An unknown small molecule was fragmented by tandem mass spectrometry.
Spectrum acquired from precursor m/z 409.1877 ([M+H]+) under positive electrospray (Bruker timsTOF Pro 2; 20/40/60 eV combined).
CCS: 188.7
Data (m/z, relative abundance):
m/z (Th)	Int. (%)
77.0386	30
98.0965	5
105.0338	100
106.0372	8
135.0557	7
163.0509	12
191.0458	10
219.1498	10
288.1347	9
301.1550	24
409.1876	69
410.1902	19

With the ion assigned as [M+H]+, the free molecule has mass 409.1877 - 1.0073 = 408.1804.
126 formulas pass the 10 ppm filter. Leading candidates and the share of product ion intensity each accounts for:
C15H24N10O2S 0.0 ppm, 89%
C17H27F3N4O2S -0.6 ppm, 89%
C19H25FN4O5 -1.2 ppm, 92%
C22H24N4O4 +1.6 ppm, 92%
Equal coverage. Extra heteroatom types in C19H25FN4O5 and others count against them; C22H24N4O4 stands (+1.6 ppm, RDBE 13).
Sub-formulas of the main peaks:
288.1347 C15H18N3O3+, loss of C7H7NO
219.1498 C13H19N2O+, loss of C9H6N2O3
191.0458 C9H7N2O3+, loss of C13H18N2O
163.0509 C8H7N2O2+, loss of C14H18N2O2
135.0557 C7H7N2O+, loss of C15H18N2O3
105.0338 C7H5O+, loss of C15H20N4O3; benzoyl
77.0386 C6H5+, loss of C16H20N4O4; phenyl
Likely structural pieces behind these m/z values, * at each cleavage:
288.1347 *CC1CCCN(C(=O)CCc2nc(-c3ccoc3)no2)C1
219.1498 *N1CCCC(CNC(=O)c2ccccc2)C1
191.0458 *C(=O)CCc1nc(-c2ccoc2)no1
163.0509 *CCc1nc(-c2ccoc2)no1
Assigned: N-[(1-{3-[3-(furan-3-yl)-1,2,4-oxadiazol-5-yl]propanoyl}piperidin-3-yl)methyl]benzamide / C22H24N4O4 / O=C(NCC1CCCN(C(=O)CCc2nc(-c3ccoc3)no2)C1)c1ccccc1
